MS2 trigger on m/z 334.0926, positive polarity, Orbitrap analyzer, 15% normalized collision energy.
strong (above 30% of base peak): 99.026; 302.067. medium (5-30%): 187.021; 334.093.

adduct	[M+H]+
formula	C17H19NO2S2
fragments	302.067 C16H16NOS2+; 187.021 C11H7OS+; 99.026 C5H7S+
smiles	COC1(CNC(=O)c2ccc(-c3ccsc3)cc2)CCSC1
